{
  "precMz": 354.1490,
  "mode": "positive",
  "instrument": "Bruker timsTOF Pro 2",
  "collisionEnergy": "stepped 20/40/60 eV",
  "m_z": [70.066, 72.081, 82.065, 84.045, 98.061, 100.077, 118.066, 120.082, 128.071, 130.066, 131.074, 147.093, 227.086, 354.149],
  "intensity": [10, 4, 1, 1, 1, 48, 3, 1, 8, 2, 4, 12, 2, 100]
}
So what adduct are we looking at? [M+H]+. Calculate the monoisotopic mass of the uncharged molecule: 353.1409. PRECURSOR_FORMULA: C16H24N3O4S+. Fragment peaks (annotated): 147.093 C9H11N2+; 131.074 C9H9N+; 128.071 C6H10NO2+; 100.077 C5H10NO+; 72.081 C4H10N+; 70.066 C4H8N+. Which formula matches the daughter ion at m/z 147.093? C9H11N2+. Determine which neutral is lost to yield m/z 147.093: C7H13NO4S. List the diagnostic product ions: 100.077 = methylene-morpholinium. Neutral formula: C16H23N3O4S. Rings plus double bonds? 7. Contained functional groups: amide; tertiary amine; aniline nitrogen; sulfonamide; benzene ring; morpholine. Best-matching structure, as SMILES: C1CN(C)CC(C(=O)N2CCN(S(C)(=O)=O)c3ccccc3C2)O1.
